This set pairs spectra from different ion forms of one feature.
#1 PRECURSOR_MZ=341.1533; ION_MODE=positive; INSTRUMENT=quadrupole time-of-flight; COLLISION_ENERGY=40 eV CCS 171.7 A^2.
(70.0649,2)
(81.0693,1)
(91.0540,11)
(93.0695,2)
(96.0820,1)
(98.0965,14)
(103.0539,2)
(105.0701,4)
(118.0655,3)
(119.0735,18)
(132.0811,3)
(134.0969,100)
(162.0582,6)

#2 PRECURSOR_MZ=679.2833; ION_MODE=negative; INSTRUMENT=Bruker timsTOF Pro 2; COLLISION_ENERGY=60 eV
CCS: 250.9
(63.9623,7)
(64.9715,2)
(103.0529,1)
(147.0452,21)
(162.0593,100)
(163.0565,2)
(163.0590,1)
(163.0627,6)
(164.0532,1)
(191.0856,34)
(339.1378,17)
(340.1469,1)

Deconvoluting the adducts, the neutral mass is 340.1460 from 341.1533 as [M+H]+; 340.1453 from 679.2833 as [2M-H]-.
Formula: C16H24N2O4S
Fragments: from the [2M-H]- precursor, 339.1378 C16H23N2O4S-; 191.0856 C7H15N2O2S-; 162.0593 C6H12NO2S-; 147.0452 C9H7O2-; 63.9623 O2S-
Smiles: CN(C(Cc1ccccc1)C(=O)O)S(=O)(=O)N1CCCCCC1
